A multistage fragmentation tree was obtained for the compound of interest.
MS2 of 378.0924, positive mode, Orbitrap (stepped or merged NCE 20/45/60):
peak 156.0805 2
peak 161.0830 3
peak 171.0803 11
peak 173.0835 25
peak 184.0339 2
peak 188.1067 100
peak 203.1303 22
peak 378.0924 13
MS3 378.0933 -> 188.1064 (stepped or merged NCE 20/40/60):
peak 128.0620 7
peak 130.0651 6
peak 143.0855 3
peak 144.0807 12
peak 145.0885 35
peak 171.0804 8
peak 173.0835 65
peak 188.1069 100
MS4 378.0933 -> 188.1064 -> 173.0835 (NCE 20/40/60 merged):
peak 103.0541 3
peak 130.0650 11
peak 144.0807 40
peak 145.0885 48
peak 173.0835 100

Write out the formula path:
C19H21ClNO3S+ -(C7H7ClO2S)-> C12H14NO+ -(CH3)-> C11H11NO+
ADDUCT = [M+H]+
FORMULA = C19H20ClNO3S
SMILES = COc1cccc2c1N(S(=O)(=O)c1ccc(Cl)cc1)C(C)(C)C=C2C
